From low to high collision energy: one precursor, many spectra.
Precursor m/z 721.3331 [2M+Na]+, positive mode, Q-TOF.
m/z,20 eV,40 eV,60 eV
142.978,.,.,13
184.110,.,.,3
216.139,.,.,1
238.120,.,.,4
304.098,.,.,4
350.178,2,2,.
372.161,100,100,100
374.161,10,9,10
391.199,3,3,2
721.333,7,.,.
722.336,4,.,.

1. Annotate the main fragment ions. 372.161 C19H27NNaO3S+; 142.978 C3H4NaO3S+
2. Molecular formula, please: C19H27NO3S
3. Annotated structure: O=C(CCS(=O)(=O)C1CCCC1)N1CCC(c2ccccc2)CC1
